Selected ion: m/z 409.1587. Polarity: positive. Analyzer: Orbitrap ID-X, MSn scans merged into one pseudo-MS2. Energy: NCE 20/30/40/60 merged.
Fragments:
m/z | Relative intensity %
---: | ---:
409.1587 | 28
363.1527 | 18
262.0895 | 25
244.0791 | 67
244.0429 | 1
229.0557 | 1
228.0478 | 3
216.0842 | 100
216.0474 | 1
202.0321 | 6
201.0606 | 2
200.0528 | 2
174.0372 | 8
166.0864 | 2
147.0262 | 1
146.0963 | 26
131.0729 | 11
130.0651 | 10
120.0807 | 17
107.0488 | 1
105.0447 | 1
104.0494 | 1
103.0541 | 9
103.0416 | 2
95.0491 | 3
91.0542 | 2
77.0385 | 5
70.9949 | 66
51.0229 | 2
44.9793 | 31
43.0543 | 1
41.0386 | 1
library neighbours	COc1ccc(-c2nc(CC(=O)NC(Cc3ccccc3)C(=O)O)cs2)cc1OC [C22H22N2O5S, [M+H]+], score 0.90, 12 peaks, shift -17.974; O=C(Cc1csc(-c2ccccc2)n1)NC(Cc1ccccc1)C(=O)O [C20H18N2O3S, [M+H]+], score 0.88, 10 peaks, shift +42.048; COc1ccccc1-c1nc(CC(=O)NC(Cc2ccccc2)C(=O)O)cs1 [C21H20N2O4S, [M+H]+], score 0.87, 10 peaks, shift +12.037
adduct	[M+H]+
candidate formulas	C23H22ClFN4 (-0.7 ppm), C11H27F2N6O4PS (-1.5 ppm), C23H24N2O3S (+1.6 ppm); 82 CHNOPSFCl formulas within 5 ppm
formula	C23H24N2O3S
rdbe	13
smiles	CC(C)c1ccc(-c2nc(CC(=O)NC(Cc3ccccc3)C(=O)O)cs2)cc1
